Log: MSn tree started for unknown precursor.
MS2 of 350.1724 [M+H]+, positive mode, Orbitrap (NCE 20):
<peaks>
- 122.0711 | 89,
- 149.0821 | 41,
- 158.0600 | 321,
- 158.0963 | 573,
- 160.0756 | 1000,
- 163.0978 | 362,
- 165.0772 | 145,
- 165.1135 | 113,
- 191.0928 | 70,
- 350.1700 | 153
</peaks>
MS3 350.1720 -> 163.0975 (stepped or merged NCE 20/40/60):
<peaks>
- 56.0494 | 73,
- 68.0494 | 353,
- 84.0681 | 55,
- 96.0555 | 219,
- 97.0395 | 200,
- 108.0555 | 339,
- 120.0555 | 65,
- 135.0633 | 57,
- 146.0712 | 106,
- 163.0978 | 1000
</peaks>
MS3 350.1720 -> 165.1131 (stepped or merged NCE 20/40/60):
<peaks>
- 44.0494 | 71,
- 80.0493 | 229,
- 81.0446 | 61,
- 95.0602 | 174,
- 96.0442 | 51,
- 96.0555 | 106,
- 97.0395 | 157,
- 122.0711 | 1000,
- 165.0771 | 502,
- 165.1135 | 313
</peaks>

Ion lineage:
C18H20N7O+ -(C10H9N3O)-> C8H11N4+
C18H20N7O+ -(C10H7N3O)-> C8H13N4+
1. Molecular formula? C18H19N7O
2. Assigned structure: Cc1ccc(-n2cc(C(=O)N3CCN(c4ncccn4)CC3)nn2)cc1
